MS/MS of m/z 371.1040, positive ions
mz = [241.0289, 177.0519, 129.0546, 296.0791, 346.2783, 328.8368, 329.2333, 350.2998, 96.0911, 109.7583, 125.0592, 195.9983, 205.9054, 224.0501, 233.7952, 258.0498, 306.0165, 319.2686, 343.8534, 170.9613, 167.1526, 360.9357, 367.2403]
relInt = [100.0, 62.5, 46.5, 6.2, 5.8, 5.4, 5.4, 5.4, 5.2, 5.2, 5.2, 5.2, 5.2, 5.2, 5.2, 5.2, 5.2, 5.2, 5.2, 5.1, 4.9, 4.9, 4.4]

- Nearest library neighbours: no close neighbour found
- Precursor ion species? [M+H]+
- Possible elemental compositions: C15H11F5N6 (+0.5 ppm), C17H17F3N2O2S (+1.2 ppm), C9H21F2N2O9P (+3.9 ppm), C14H18N4O6S (+5.5 ppm); 146 CHNOPSFCl formulas within 10 ppm
- Elemental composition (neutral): C17H17F3N2O2S
- Structural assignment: NC(=O)C1CN(Cc2ccc(-c3ccc(C(F)(F)F)cc3)s2)CCO1
- Instrument: Bruker timsTOF Pro 2
- CE: 20/40/60 eV combined
- CCS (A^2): 256.2
